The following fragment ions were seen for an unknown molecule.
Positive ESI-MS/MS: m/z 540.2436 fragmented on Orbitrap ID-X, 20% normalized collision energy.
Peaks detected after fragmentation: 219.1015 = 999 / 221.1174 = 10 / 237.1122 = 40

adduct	[M+NH4]+
formula	C26H34O11
name	Isolariciresinol 9'-O-glucoside
smiles	COc1cc(C2c3cc(O)c(OC)cc3CC(CO)C2COC2OC(CO)C(O)C(O)C2O)ccc1O
